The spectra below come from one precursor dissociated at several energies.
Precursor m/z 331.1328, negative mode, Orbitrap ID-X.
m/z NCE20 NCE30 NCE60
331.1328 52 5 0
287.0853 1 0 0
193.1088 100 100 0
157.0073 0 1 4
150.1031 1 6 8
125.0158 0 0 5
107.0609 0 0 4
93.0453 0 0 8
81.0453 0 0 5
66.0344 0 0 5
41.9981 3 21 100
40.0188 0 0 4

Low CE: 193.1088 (C9H13N4O-) most intense. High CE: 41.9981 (CNO-) most intense.
{"adduct": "[M-H]-", "fragments": "193.1088 C9H13N4O-, 41.9981 CNO-", "formula": "C17H21ClN4O", "smiles": "c1cc(Cl)ccc1CCNC(=O)c1cc(C2CCCN2C)[nH]n1"}
